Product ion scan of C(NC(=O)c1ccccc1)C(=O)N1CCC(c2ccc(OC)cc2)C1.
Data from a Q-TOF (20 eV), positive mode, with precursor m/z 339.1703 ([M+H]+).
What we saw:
m/z	178.1236	162.0561	105.0340	134.0610	321.1613	339.1718	218.1185
RA	100	10	7	5	4	4	2
ann	C11H16NO+	C9H8NO2+	C7H5O+	C8H8NO+	C20H21N2O2+	C20H23N2O3+	C13H16NO2+
Ion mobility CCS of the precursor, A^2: 188.0
